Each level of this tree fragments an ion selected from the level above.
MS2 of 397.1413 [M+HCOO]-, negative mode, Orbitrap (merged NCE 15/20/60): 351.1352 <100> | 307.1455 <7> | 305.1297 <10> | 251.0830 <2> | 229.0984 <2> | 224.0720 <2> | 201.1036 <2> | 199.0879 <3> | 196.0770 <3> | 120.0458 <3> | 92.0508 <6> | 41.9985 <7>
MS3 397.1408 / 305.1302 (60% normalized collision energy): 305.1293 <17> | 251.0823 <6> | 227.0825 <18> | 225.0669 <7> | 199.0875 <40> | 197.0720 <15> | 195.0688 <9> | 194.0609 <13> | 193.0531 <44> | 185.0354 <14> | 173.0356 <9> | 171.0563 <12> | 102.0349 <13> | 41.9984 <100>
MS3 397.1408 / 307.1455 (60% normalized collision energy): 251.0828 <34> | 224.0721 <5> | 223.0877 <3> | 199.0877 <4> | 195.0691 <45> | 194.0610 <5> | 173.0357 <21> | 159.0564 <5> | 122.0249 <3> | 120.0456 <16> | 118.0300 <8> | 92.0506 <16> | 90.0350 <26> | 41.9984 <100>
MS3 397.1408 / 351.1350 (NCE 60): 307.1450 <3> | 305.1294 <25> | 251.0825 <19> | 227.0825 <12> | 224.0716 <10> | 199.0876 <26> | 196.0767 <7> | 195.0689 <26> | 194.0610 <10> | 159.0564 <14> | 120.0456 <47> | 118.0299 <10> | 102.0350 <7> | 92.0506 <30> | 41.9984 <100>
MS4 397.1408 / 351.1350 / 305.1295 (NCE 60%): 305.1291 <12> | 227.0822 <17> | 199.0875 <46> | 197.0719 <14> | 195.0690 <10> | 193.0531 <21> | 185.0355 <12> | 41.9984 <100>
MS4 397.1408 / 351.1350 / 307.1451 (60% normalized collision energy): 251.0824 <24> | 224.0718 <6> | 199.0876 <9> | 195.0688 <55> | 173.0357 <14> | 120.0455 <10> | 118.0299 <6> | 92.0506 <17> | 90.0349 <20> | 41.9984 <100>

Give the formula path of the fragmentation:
C21H21N2O6-, minus C2H4O4 gives C19H17N2O2-
C21H21N2O6-, minus C2H2O4 gives C19H19N2O2-
C21H21N2O6-, minus CH2O2 gives C20H19N2O4-, minus CH2O2 gives C19H17N2O2-
C21H21N2O6-, minus CH2O2 gives C20H19N2O4-, minus CO2 gives C19H19N2O2-
1. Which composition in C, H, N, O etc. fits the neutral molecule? C20H20N2O4
2. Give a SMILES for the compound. O=C(O)c1cccc(C(=O)Nc2cccc(C(=O)N3CCCCC3)c2)c1
